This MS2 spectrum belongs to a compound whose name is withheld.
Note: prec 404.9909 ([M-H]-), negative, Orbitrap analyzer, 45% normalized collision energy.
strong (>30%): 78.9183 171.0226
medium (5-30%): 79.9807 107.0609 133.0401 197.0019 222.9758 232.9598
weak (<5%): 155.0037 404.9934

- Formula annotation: C17H15BrN2O3S
- Proposed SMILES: NS(=O)(=O)c1cccc(NC(=O)C2C3Cc4c(Br)cccc4C32)c1
